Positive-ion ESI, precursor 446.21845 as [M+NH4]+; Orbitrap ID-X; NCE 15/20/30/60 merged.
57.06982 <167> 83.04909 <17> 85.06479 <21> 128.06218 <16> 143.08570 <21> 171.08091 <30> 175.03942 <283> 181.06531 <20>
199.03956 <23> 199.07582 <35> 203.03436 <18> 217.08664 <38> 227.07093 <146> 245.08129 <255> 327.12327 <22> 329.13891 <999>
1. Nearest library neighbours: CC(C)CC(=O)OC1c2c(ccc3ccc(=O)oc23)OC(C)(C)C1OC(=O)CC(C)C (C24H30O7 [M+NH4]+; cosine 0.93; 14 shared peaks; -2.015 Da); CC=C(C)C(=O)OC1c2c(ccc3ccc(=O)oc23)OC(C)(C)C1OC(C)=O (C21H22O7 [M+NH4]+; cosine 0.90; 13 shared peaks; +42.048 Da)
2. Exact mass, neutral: 428.1835
3. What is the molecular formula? C24H28O7
4. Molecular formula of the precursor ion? C24H32NO7+
5. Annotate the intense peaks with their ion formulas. 329.13891 C19H21O5+, 245.08129 C14H13O4+, 175.03942 C10H7O3+
6. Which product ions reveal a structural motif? 57.06982 = butyl cation
7. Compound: [8,8-dimethyl-10-(3-methylbut-2-enoyloxy)-2-oxo-9,10-dihydropyrano[2,3-f]chromen-9-yl] 3-methylbutanoate
8. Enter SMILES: CC(C)=CC(=O)OC1c2c(ccc3ccc(=O)oc23)OC(C)(C)C1OC(=O)CC(C)C
